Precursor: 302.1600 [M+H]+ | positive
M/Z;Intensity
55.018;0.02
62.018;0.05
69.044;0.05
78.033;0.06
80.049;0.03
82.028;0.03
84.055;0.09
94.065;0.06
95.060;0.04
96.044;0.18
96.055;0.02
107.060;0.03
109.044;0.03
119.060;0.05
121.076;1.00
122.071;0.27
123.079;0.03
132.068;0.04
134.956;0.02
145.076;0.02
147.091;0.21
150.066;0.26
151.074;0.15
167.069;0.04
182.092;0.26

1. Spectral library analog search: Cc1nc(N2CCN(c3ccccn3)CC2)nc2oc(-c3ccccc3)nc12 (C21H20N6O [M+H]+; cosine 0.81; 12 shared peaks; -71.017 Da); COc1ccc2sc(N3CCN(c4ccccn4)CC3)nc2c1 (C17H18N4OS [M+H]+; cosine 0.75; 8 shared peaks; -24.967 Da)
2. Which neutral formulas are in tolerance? C12H25F2NO3S (+1.3 ppm), C12H23ClF3N3 (-1.8 ppm), C15H27NOS2 (-2.3 ppm), C11H24FNO7 (-3.2 ppm), C15H19N5O2 (-3.8 ppm); 13 CHNOPSFCl formulas within 5 ppm
3. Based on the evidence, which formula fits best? C15H19N5O2
4. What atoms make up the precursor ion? C15H20N5O2+
5. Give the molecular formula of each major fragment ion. 150.066 C7H8N3O+, 122.071 C6H8N3+, 121.076 C7H9N2+
6. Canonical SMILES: C1CN(c2ccccn2)CCN1c1nc(=O)cc(COC)[nH]1
7. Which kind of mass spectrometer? Orbitrap ID-X
8. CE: 60% (normalized)
